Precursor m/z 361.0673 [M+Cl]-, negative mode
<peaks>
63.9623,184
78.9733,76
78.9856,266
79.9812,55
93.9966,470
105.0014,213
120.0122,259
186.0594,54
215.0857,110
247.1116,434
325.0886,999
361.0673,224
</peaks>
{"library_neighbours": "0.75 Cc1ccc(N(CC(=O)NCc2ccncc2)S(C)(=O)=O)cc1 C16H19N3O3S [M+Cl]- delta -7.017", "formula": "C11H22N2O5S2", "fragments": "325.0886 C11H21N2O5S2-; 247.1116 C10H19N2O3S-; 93.9966 CH4NO2S-", "neutral_losses": "ClH (hydrogen chloride) to 325.0886", "smiles": "COC1(CNS(=O)(=O)C2CC2)CCN(S(C)(=O)=O)CC1", "instrument": "Orbitrap ID-X, MSn scans merged into one pseudo-MS2", "collision_energy": "stepped or merged NCE 15/20/40/60"}
